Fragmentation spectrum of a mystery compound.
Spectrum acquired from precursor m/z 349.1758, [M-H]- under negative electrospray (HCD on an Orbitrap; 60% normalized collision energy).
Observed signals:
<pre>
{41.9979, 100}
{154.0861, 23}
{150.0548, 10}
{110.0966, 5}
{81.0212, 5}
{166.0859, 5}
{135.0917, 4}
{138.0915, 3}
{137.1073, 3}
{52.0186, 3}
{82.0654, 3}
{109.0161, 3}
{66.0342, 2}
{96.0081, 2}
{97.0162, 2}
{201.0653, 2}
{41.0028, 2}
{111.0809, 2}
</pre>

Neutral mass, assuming [M-H]-: 349.1758 + 1.0073 = 350.1831 Da.
Only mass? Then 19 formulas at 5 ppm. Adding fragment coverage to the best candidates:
C12H27N6O4P -0.2 ppm, 99%
C11H23FN8O4 +1.3 ppm, 99%
C18H26N2O5 -3.1 ppm, 100%
C16H25F3N2O3 +3.9 ppm, 99%
C14H22N8O3 +4.5 ppm, 100%
The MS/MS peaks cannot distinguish C18H26N2O5 from C14H22N8O3. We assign C18H26N2O5 (-3.1 ppm error, RDBE 7).
Peak-by-peak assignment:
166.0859 C9H12NO2-, loss of C9H13NO3
154.0861 C8H12NO2-, loss of C10H13NO3
150.0548 C8H8NO2-, loss of C10H17NO3
135.0917 C8H11N2-, loss of C10H14O5
110.0966 C7H12N-, loss of C11H13NO5
81.0212 C4H3NO-, loss of C14H22NO4
41.9979 CNO-, loss of C17H25NO4; cyanate
Possible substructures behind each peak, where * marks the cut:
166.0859 *CNC(=O)c1cccc(OC)c1
154.0861 *CC(=O)NC(CC(C)C)C(*)=O
150.0548 *NC(=O)c1cccc(OC)c1
Correct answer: COC(=O)C(CC(C)C)NC(=O)CCNC(=O)c1cccc(OC)c1 with formula C18H26N2O5
